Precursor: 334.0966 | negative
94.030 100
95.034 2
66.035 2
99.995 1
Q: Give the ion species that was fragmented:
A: [M-H]-
Q: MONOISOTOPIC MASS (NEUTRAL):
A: 335.1037
Q: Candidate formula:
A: C16H18ClN3O3
Q: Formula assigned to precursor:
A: C16H17ClN3O3-
Q: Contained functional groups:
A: amide, methoxy, pyridine, pyrrolidine, aryl chloride
Q: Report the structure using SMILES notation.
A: COC1CC(COc2cccnc2)N(C(=O)c2cc(Cl)c[nH]2)C1
Q: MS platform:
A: Bruker timsTOF Pro 2
Q: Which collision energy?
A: 60 eV
Q: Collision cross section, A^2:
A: 178.1
